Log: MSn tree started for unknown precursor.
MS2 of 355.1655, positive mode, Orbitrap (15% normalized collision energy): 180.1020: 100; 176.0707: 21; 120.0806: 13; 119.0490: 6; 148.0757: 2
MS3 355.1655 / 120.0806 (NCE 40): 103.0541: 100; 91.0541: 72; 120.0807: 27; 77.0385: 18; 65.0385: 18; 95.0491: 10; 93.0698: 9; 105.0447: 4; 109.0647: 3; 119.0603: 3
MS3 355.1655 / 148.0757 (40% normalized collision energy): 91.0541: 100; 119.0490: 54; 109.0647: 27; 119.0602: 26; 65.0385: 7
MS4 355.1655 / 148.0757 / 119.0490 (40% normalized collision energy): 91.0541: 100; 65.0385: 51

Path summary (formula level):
C20H23N2O4+, minus C12H13NO4 gives C8H10N+
C20H23N2O4+, minus C11H13NO3 gives C9H10NO+, minus CH3N gives C8H7O+
Adduct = [M+H]+
Formula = C20H22N2O4
Smiles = COC(=O)C(Cc1ccccc1)NC(=O)CNC(=O)c1ccc(C)cc1
